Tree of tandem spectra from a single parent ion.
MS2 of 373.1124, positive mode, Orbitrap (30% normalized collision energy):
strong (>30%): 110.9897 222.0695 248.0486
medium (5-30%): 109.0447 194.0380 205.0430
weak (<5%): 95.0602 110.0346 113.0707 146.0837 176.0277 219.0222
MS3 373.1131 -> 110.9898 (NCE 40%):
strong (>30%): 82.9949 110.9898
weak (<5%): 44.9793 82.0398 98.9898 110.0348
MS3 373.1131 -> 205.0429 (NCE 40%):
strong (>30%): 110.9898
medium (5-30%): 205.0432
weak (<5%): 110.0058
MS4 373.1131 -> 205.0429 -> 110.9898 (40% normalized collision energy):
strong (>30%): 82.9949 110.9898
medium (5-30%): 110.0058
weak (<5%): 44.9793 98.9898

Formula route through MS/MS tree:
C18H18FN4O2S+ -(C8H9FN2O)-> C10H9N2OS+
ADDUCT: [M+H]+
FORMULA: C18H17FN4O2S
SMILES: O=C(NCc1cccc(F)c1)N1CCC(c2noc(-c3cccs3)n2)C1
